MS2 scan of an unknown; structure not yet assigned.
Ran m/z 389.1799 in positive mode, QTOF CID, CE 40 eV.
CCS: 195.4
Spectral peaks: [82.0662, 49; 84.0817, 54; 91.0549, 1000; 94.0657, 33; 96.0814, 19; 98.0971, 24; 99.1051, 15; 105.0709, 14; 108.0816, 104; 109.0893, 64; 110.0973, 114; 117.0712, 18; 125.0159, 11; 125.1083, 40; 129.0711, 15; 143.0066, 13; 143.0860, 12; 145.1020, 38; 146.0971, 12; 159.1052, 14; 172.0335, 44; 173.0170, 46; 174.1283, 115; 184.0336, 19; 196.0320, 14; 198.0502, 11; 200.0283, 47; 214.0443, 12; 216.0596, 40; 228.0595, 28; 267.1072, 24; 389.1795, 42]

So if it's [M+H]+, the molecule itself is 389.1799 - 1.0073 = 388.1726 Da.
Candidates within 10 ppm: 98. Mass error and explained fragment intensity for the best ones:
C17H23F3N4O3 +1.0 ppm, 99%
C22H26ClFN2O +2.2 ppm, 99%
C21H26FN2O2P +2.7 ppm, 100%
No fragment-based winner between C22H26ClFN2O and C21H26FN2O2P; C22H26ClFN2O is assigned (+2.2 ppm, RDBE 10).
Working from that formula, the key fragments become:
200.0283 C9H8ClFNO+, loss of C13H19N
173.0170 C8H7ClFO+, loss of C14H20N2
172.0335 C8H8ClFN+, loss of C14H19NO
110.0973 C7H12N+, loss of C15H15ClFNO
109.0893 C7H11N+, loss of C15H16ClFNO
84.0817 C5H10N+, loss of C17H17ClFNO; tetrahydropyridinium (piperidine type)
82.0662 C5H8N+, loss of C17H19ClFNO
Substructures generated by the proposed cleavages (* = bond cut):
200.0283 *C(*)NC(CO)c1cccc(Cl)c1F
173.0170 *C(CO)c1cccc(Cl)c1F
172.0335 *CC(N*)c1cccc(Cl)c1F
110.0973 *C1CCN(*)C2(CC2)C1
Our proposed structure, OCC(NC1CCN(Cc2ccccc2)C2(CC2)C1)c1cccc(Cl)c1F, matches the formula C22H26ClFN2O.
